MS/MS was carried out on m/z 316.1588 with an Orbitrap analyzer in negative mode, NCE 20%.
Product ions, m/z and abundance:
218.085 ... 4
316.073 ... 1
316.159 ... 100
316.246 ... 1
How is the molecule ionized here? [M-H]-
Uncharged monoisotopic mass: 317.1661
State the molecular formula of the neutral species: C15H27NO4S
MS2 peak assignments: 218.085 C9H16NO3S-
Which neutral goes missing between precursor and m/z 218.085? C6H10O
Which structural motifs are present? sulfonamide
Structure, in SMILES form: O=S(=O)(CCC1CCOC1)NC1CCCC12CCOCC2
